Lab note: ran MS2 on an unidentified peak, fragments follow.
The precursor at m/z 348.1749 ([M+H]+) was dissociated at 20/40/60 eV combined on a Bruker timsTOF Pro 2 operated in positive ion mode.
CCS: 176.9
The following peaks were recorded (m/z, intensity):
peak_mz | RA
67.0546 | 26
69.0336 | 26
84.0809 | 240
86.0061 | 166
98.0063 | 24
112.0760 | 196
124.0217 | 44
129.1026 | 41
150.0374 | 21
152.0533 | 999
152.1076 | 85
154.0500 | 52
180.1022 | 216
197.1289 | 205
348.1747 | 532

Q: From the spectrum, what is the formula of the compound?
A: C18H25N3O2S
Q: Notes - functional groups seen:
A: amide; piperidine; thiazole
Q: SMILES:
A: O=C(NC1(c2nccs2)CCCC1)C1CCCN(C(=O)C2CC2)C1
